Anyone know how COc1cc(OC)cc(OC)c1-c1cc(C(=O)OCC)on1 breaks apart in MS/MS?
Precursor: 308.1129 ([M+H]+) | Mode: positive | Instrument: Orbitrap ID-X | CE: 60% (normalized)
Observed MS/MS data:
# Big peaks (over 30%)
176.0341,191.0575 [C10H9NO3+],206.0810 [C11H12NO3+]
# Mid-size peaks (5 to 30%)
55.0177 [C3H3O+],91.0540 [C7H7+],125.0594 [C7H9O2+],148.0390,162.0548
